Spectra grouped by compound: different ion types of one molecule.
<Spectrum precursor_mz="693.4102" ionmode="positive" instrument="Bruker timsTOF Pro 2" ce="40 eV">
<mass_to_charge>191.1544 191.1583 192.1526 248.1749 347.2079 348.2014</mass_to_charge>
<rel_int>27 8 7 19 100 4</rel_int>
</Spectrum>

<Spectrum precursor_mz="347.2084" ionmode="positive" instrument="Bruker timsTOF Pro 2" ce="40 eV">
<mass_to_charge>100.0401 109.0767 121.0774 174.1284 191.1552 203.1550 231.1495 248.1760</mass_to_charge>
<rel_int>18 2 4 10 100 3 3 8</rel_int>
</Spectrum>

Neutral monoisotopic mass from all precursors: 346.2015 from 693.4102 as [2M+H]+, 346.2011 from 347.2084 as [M+H]+.
Formula: C18H26N4O3
Fragments: from the [M+H]+ precursor, 248.1760 C14H22N3O+, 191.1552 C12H19N2+, 174.1284 C12H16N+, 121.0774 C7H9N2+, 100.0401 C4H6NO2+
Smiles: CC(=O)NCC(=O)NCC(=O)Nc1cccc(N2CCCCCC2)c1
